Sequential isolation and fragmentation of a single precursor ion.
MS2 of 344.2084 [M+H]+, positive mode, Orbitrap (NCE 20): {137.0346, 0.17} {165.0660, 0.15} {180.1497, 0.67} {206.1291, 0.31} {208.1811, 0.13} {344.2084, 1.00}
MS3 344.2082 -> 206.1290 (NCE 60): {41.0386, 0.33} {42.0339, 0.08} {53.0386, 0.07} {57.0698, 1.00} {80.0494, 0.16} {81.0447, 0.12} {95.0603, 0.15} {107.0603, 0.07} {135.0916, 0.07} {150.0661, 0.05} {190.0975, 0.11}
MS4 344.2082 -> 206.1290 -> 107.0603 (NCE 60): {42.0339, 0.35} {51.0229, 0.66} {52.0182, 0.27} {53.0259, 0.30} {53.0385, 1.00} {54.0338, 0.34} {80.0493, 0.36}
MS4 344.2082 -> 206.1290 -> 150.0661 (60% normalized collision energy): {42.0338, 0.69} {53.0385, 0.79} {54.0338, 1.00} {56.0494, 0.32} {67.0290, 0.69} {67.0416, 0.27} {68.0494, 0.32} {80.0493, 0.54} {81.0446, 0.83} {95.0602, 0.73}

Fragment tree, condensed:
C18H26N5O2+ -(C7H10N2O)-> C11H16N3O+ -(C5H9NO)-> C6H7N2+
C18H26N5O2+ -(C7H10N2O)-> C11H16N3O+ -(C4H8)-> C7H8N3O+
1. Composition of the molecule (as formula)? C18H25N5O2
2. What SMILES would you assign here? CCOc1ncccc1NC(=O)N1CCn2nc(C(C)(C)C)cc2C1
